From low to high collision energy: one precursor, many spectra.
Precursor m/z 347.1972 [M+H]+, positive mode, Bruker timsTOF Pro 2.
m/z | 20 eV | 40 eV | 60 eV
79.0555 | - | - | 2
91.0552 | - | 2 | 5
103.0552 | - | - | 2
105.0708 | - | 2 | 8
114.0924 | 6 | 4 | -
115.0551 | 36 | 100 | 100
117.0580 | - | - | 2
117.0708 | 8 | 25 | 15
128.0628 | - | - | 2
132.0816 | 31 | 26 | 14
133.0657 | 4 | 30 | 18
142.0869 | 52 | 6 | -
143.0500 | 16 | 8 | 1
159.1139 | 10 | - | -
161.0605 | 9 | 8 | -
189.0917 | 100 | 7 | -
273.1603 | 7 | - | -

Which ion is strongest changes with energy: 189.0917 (C12H13O2+) at the low end, 115.0551 (C9H7+) at the high end.
Major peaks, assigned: 189.0917 C12H13O2+, 143.0500 C10H7O+, 142.0869 C7H12NO2+, 133.0657 C9H9O+, 132.0816 C9H10N+, 117.0708 C9H9+, 115.0551 C9H7+
Identify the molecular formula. C19H26N2O4
Identified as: ethyl 1-[2-(2-methylbutanamido)acetamido]-2,3-dihydro-1H-indene-1-carboxylate
Structure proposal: CCOC(=O)C1(NC(=O)CNC(=O)C(C)CC)CCc2ccccc21
